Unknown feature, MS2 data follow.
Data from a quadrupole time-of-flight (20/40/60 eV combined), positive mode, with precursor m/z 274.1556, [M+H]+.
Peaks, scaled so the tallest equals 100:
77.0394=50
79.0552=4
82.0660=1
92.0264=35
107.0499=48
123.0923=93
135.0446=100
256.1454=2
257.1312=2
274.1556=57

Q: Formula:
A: C15H19N3O2
Q: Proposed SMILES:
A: COc1cccc(C(=O)NCCc2cc(C)n(C)n2)c1
